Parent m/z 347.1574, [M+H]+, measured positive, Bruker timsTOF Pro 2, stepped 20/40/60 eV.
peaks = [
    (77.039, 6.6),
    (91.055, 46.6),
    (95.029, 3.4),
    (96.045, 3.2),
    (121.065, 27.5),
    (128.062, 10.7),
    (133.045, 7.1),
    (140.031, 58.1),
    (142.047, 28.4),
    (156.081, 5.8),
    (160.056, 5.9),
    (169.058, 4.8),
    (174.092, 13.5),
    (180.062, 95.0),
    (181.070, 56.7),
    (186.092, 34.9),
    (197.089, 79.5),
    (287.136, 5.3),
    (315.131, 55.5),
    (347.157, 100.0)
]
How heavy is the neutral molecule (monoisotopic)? 346.1493. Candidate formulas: C19H20F2N2O2 (+2.4 ppm), C12H17F3N8O (+6.9 ppm), C12H26O11 (+7.5 ppm); 65 CHNOPSFCl formulas within 10 ppm. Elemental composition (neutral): C19H20F2N2O2. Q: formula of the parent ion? C19H21F2N2O2+. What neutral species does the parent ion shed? CH4O (methanol) to 315.131. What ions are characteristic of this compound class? 91.055 = benzyl/tropylium; 77.039 = phenyl. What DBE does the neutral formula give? 10. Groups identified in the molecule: amide; methoxy; aniline nitrogen; benzene ring; pyrrolidine; aryl fluoride. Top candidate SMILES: COC(C(=O)NC1CCN(c2ccc(F)cc2F)C1)c1ccccc1.
